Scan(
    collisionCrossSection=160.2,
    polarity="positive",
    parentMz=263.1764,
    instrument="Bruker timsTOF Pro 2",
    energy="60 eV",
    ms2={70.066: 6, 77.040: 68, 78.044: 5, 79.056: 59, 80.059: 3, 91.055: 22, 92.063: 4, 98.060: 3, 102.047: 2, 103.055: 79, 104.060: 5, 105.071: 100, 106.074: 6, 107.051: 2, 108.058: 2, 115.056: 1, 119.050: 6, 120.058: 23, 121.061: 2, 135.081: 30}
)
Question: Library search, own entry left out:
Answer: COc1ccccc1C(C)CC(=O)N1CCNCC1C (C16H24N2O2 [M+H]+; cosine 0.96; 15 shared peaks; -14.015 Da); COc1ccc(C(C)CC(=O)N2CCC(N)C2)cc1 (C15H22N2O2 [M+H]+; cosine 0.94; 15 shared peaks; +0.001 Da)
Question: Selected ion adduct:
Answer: [M+H]+
Question: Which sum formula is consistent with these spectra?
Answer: C15H22N2O2
Question: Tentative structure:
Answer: COc1ccccc1CCN(C)C(=O)C1CCNC1
